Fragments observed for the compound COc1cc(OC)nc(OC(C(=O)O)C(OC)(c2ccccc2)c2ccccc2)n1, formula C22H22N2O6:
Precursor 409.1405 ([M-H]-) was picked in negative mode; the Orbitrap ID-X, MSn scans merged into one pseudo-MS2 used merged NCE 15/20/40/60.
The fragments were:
S (above 30% of base peak): m/z 195.0811 [C14H11O-]
M (5-30%): m/z 41.9983 65.9983 75.0085 [C2H3O3-] 101.0396 [C8H5-] 155.0460 [C6H7N2O3-] 165.0708 [C13H9-] 167.0864 [C13H11-] 333.1231 [C20H17N2O3-]
W (below 5%): m/z 79.0300 [C4H3N2-] 124.0278 [C5H4N2O2-] 139.0513 [C6H7N2O2-]
